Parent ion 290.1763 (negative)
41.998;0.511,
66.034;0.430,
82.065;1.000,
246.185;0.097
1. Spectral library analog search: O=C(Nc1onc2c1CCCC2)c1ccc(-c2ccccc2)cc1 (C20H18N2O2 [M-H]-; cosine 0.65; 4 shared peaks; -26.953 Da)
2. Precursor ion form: [M-H]-
3. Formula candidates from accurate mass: C17H25NO3 (+0.5 ppm), C15H27F2NS (+1.2 ppm), C10H25N7OS (-1.9 ppm), C14H26FNO4 (-3.5 ppm); 6 CHNOPSFCl formulas within 5 ppm
4. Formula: C17H25NO3
5. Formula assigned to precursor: C17H24NO3-
6. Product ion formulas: 41.998 CNO-
7. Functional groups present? carboxylic acid, amide, benzene ring
8. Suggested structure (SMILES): CC(C)CC(NC(=O)c1ccc(C(C)(C)C)cc1)C(=O)O
9. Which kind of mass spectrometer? Orbitrap ID-X
10. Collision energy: NCE 60
